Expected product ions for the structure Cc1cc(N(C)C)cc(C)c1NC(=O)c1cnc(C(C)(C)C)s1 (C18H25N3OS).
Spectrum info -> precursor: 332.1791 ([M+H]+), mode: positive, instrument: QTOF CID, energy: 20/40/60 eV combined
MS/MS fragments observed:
# INTENSE, over 30%
149.108,332.180
# MODERATE, 5 to 30%
86.006,112.022,127.045,142.069,151.101,317.156
# FAINT, up to 5%
107.073,122.097,126.037,140.053,163.124,164.131,168.048,176.095
CCS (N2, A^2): 181.1
